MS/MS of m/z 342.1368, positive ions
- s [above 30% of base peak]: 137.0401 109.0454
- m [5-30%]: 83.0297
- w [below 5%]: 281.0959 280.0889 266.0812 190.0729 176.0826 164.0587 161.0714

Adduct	[M+H]+
Neutral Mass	341.1288
Candidate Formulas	C17H16FN5O2 (+2.1 ppm), C9H23N7O3S2 (-2.5 ppm), C22H16FN3 (-9.7 ppm); 55 CHNOPSFCl formulas within 10 ppm
Formula	C17H16FN5O2
Fragments	190.0729 C8H8N5O+, 137.0401 C8H6FO+, 109.0454 C7H6F+
Diagnostic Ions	109.0454 = fluorobenzyl
Smiles	COc1ccc(NC(=O)c2cc(F)ccc2C)cc1-n1nnnc1C
Instrument	Bruker timsTOF Pro 2
Collision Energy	40 eV
Ccs	187.6
